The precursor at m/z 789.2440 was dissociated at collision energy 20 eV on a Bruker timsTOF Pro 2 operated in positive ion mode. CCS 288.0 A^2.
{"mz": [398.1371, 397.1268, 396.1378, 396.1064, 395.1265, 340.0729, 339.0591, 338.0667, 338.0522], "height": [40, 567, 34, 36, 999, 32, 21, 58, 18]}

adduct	[2M+H]+
formula	C21H19ClN4O2
